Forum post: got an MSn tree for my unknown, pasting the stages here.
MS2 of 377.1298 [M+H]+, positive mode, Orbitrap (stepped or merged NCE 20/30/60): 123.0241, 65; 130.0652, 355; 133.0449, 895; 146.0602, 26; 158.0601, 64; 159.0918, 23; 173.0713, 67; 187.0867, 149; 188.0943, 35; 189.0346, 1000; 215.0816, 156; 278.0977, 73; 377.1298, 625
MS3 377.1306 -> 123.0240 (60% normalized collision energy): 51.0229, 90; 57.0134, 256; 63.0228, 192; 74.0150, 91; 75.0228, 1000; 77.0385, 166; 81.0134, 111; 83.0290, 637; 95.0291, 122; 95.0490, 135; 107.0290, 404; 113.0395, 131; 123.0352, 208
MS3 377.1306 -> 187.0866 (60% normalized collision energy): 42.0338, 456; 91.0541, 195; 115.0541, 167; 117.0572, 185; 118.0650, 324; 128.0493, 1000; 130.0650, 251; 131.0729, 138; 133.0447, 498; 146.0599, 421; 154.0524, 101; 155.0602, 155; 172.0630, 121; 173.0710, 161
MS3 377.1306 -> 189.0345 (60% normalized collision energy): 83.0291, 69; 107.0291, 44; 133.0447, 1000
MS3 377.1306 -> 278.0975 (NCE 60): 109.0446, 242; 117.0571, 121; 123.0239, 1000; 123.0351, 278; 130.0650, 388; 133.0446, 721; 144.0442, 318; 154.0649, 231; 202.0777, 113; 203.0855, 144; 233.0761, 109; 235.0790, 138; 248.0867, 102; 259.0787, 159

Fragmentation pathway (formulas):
C22H18FN2O3+ -(C11H7FO2)-> C11H11N2O+
C22H18FN2O3+ -(C11H12N2O)-> C11H6FO2+
1. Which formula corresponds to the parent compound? C22H17FN2O3
2. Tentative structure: CN(Cc1cc(=O)[nH]c2ccccc12)C(=O)c1ccc(-c2ccc(F)cc2)o1
